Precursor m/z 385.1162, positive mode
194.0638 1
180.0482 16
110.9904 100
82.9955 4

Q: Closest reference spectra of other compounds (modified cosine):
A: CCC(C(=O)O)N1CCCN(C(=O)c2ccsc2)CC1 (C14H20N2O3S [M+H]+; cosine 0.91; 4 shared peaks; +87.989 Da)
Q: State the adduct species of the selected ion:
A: [M+H]+
Q: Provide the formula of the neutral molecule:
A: C19H20N4OS2
Q: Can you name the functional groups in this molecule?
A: amide; tertiary amine; benzene ring; piperidine; thiophene
Q: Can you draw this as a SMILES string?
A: O=C(NC1CCN(Cc2nnc(-c3ccccc3)s2)CC1)c1ccsc1
Q: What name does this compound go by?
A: N-{1-[(5-phenyl-1,3,4-thiadiazol-2-yl)methyl]piperidin-4-yl}thiophene-3-carboxamide
Q: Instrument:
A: Bruker timsTOF Pro 2
Q: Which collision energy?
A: 60 eV
Q: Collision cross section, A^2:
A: 197.5
